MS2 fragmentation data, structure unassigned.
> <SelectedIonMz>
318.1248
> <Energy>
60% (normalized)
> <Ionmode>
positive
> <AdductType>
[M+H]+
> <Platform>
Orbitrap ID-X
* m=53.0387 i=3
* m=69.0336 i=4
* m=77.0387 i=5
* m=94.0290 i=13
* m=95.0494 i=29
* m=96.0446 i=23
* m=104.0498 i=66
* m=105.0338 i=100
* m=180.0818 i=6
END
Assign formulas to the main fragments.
105.0338 C7H5O+, 104.0498 C7H6N+, 96.0446 C5H6NO+
What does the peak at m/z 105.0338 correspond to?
C7H5O+
Formula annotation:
C19H15N3O2
Structural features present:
amide; benzene ring; furan
Please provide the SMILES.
O=C(NN=C(N=Cc1ccco1)c1ccccc1)c1ccccc1
